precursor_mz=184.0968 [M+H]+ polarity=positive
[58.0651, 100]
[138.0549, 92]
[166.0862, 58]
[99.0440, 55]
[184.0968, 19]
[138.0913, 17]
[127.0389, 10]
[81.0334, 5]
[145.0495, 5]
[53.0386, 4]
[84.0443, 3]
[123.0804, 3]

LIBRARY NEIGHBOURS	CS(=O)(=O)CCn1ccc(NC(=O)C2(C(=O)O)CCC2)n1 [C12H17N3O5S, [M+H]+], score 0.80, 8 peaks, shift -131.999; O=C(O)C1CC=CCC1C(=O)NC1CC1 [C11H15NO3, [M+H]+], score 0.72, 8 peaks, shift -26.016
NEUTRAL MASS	183.0895
FORMULA	C9H13NO3
FRAGMENTS	166.0862 C9H12NO2+, 138.0913 C8H12NO+, 138.0549 C7H8NO2+, 99.0440 C5H7O2+, 58.0651 C3H8N+
SMILES	O=C(O)C1(C(=O)NC2CC2)CCC1
NAME	1-(cyclopropylcarbamoyl)cyclobutane-1-carboxylic acid
INSTRUMENT	Orbitrap ID-X
COLLISION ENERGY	15% (normalized)
